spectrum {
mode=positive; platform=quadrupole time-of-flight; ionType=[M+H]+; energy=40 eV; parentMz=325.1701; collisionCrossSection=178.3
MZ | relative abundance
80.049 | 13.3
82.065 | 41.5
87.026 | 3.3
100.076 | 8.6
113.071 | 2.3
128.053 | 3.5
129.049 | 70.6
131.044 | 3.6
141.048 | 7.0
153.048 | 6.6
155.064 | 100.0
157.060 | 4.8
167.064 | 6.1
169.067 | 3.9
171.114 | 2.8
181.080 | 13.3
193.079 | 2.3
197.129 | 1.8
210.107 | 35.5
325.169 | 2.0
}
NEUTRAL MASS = 324.1620
PRECURSOR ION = C15H25N4O2S+
FRAGMENTS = 210.107 C10H16N3S+; 181.080 C9H13N2S+; 155.064 C7H11N2S+; 129.049 C5H9N2S+; 82.065 C5H8N+
DIAGNOSTIC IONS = 100.076 = methylene-morpholinium
FORMULA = C15H24N4O2S
SMILES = Cc1nc(N2CCN(CC(=O)N3CCOCC3)CC2)sc1C
